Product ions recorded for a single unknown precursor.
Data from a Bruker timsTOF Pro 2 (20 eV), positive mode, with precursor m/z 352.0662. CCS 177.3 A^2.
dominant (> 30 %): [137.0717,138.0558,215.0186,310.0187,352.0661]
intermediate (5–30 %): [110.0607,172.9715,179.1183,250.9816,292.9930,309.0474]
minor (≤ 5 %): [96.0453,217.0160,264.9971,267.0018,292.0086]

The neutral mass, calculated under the [M+H]+ assumption, is 352.0662 - 1.0073 = 351.0589 Da.
Elemental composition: C15H18BrN3O2, +2.0 ppm, RDBE 8.
Breaking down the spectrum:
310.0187 C12H13BrN3O2+, loss of propene (C3H6)
215.0186 C8H12BrN2+, loss of C7H7NO2
138.0558 C7H8NO2+, loss of C8H11BrN2
137.0717 C7H9N2O+, loss of C8H10BrNO
110.0607 C6H8NO+, loss of C9H11BrN2O
Final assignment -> N-(5-bromopyridin-2-yl)-2-(3,5-dimethyl-1,2-oxazol-4-yl)-N-(propan-2-yl)acetamide, C15H18BrN3O2, Cc1noc(C)c1CC(=O)N(c1ccc(Br)cn1)C(C)C
